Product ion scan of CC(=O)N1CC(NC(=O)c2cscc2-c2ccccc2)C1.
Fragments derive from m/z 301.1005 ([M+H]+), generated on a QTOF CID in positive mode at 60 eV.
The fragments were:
115.055|999;
153.058|36;
158.019|24;
159.027|178;
171.028|38;
186.038|80;
187.025|119
